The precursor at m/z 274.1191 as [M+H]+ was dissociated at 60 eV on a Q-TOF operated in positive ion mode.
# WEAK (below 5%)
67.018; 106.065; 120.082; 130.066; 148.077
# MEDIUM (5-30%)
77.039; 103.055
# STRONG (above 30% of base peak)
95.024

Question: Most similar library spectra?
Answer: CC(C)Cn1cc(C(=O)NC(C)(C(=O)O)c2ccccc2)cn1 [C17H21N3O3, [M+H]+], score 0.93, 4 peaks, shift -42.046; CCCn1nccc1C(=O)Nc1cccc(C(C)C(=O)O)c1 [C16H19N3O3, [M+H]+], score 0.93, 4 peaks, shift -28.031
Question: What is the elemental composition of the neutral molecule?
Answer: C14H15N3O3
Question: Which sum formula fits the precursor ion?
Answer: C14H16N3O3+
Question: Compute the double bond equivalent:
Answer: 9
Question: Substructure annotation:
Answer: ester; amide; methoxy; benzene ring; pyrazole
Question: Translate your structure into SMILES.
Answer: N(C(=O)c1cc[nH]n1)c1cccc(CCC(=O)OC)c1
